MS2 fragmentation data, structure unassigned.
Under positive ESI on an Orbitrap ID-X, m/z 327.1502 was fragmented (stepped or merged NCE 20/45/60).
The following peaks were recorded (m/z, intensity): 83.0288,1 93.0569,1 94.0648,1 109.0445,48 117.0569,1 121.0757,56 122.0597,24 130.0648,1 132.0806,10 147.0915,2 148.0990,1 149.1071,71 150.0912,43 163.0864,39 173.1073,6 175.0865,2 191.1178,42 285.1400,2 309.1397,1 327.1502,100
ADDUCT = [M+H]+
NEUTRAL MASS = 326.1431
PRECURSOR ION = C19H20FN2O2+
FRAGMENTS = 149.1071 C9H13N2+, 121.0757 C7H9N2+, 109.0445 C7H6F+
DIAGNOSTIC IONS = 109.0445 = fluorobenzyl
FORMULA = C19H19FN2O2
RDBE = 11
GROUPS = amide; benzene ring; aryl fluoride
SMILES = CC(=O)Nc1cccc2c1CCCN2C(=O)Cc1cccc(F)c1
